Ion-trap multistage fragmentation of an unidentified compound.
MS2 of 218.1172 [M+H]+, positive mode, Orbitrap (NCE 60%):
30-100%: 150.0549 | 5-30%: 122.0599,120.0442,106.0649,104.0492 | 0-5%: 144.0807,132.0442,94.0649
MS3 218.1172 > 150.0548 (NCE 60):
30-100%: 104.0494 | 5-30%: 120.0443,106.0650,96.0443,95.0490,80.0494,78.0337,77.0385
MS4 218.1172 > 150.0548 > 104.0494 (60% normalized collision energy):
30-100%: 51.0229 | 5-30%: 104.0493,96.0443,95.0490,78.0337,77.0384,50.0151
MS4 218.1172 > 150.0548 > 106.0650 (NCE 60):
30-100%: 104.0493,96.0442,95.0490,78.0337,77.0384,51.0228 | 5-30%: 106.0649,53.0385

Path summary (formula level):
C13H16NO2+ -(C5H8)-> C8H8NO2+ -(CH2O2)-> C7H6N+
C13H16NO2+ -(C5H8)-> C8H8NO2+ -(CO2)-> C7H8N+
Suggest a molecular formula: C13H15NO2
Give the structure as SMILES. O=C(O)C1(c2cccnc2)CC2(CCC2)C1
